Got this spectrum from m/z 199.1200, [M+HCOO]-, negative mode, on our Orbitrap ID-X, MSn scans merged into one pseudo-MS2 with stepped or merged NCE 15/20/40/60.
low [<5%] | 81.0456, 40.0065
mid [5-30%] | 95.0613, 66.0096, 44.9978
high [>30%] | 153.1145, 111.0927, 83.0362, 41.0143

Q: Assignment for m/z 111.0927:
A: C6H11N2-
Q: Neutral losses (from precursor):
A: CH2O2 (formic acid from the adduct) to 153.1145
Q: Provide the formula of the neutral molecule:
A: C7H14N4
Q: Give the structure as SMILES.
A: CCC(C)(C)N=C(N)NC#N
Q: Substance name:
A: Guancydine
